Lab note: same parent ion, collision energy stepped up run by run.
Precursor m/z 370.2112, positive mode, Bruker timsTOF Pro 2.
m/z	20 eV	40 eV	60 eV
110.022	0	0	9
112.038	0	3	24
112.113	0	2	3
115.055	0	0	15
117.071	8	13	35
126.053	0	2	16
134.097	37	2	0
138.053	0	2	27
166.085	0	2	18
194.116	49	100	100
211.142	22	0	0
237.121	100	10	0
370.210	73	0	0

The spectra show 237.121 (C10H16F3N2O+) as the strongest signal at low energy, with 194.116 (C9H15F3N+) taking its place at high energy.
Adduct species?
[M+H]+
Which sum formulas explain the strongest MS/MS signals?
237.121 C10H16F3N2O+; 211.142 C9H18F3N2+; 194.116 C9H15F3N+; 166.085 C7H11F3N+; 138.053 C5H7F3N+; 126.053 C4H7F3N+; 112.038 C3H5F3N+
What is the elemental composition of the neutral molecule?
C19H26F3N3O
What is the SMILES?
C(=O)(NCCC1CCN(CC(F)(F)F)CC1)NC1Cc2ccccc2C1
